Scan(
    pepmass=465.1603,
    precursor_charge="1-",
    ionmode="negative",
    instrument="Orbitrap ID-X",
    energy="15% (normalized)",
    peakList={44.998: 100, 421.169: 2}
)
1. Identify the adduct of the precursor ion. [M+HCOO]-
2. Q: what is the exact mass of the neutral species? 420.1620
3. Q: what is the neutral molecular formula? C23H24N4O2S
4. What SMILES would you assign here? Cc1ccccc1CN(c1ccc(C(C)C)cc1)S(=O)(=O)c1cccn2cnnc12
